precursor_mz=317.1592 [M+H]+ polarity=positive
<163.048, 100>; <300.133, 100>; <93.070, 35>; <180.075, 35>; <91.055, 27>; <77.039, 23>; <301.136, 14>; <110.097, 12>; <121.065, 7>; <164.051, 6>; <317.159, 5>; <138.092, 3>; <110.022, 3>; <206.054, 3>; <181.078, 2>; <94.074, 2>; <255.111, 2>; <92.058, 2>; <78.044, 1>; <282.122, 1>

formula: C14H19F3N4O
fragments: 300.133 C14H17F3N3O+; 180.075 C6H9F3N3+; 163.048 C6H6F3N2+; 138.092 C8H12NO+; 121.065 C8H9O+; 110.097 C7H12N+; 91.055 C7H7+
neutral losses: H3N (ammonia) to 300.133
smiles: Cn1nc(CNC(=O)C2CC3CC(N)C3C2)cc1C(F)(F)F
instrument: Bruker timsTOF Pro 2
collision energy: 20/40/60 eV combined
